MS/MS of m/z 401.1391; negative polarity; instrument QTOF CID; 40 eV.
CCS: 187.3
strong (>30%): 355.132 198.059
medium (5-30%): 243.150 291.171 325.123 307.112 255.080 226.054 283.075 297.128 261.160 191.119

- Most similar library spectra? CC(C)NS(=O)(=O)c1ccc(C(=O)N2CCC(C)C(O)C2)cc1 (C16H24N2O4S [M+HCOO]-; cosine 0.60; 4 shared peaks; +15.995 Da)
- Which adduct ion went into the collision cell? [M+HCOO]-
- Which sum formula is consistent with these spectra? C16H24N2O5S
- Which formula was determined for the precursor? C17H25N2O7S-
- Annotate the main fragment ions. 355.132 C16H23N2O5S-; 325.123 C15H21N2O4S-; 198.059 C9H12NO2S-
- Give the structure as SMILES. C(O)C1CCN(C(=O)c2ccc(S(=O)(=O)NC(C)C)cc2)CC1O
